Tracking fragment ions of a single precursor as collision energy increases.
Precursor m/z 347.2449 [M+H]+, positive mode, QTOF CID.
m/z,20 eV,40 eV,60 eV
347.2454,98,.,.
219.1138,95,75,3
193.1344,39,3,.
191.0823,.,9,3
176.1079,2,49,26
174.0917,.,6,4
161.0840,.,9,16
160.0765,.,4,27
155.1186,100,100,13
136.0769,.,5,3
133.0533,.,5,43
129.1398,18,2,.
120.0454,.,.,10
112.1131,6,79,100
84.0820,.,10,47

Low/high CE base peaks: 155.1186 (C8H15N2O+) / 112.1131 (C7H14N+).
Fragments	219.1138 C12H15N2O2+; 193.1344 C11H17N2O+; 176.1079 C11H14NO+; 160.0765 C10H10NO+; 155.1186 C8H15N2O+; 129.1398 C7H17N2+; 112.1131 C7H14N+; 84.0820 C5H10N+
Formula	C19H30N4O2
Smiles	CCN1CCCC(NC(=O)NC2CCN(c3ccccc3OC)C2)C1
